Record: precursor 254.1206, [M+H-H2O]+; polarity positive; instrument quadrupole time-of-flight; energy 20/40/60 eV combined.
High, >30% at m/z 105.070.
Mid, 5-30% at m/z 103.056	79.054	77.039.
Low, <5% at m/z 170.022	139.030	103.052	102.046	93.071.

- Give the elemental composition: C13H21NO3S
- Putative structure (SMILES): CC(C)C(O)CNS(=O)(=O)CCc1ccccc1
